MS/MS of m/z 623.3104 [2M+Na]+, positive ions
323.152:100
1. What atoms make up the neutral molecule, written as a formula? C13H24N4O2S
2. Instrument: Bruker timsTOF Pro 2
3. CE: 20 eV
4. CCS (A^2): 248.7
